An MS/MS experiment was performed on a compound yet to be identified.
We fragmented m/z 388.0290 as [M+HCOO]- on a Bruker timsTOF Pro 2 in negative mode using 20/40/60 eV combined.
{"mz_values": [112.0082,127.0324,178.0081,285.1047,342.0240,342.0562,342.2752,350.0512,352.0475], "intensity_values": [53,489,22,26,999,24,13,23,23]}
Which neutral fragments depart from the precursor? CH2O2 (formic acid from the adduct) to 342.0240. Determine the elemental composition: C14H15Cl2N3OS. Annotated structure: CC(NC(=O)N(C)Cc1cscn1)c1ccc(Cl)cc1Cl.
